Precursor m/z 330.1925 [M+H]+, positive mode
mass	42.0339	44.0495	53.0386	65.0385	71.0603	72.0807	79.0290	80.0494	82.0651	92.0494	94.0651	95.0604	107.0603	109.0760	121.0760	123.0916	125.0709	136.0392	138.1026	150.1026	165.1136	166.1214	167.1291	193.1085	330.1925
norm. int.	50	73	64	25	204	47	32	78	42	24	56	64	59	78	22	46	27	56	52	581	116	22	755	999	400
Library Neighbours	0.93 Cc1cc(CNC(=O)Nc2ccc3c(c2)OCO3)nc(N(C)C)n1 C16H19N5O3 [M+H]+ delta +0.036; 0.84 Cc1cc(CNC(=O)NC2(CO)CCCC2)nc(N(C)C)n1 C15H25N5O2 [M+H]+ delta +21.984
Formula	C17H23N5O2
Fragments	193.1085 C9H13N4O+; 167.1291 C8H15N4+; 150.1026 C8H12N3+
Groups	urea; benzene ring; pyrimidine
Smiles	CCOc1ccccc1NC(=O)NCc1cc(C)nc(N(C)C)n1
Instrument	Orbitrap ID-X, MSn scans merged into one pseudo-MS2
Collision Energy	merged NCE 20/30/40/60
